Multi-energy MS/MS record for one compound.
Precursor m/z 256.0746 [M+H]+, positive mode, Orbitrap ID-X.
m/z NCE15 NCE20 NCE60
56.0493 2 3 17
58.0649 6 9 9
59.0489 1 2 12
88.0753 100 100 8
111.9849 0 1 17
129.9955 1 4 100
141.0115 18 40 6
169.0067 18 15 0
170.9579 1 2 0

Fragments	169.0067 C6H5N2O2S+; 141.0115 C5H5N2OS+; 111.9849 C4H2NOS+; 88.0753 C4H10NO+; 59.0489 C3H7O+; 56.0493 C3H6N+
Formula	C10H13N3O3S
Smiles	COCCN1CN(C(=O)c2cscn2)CC1=O
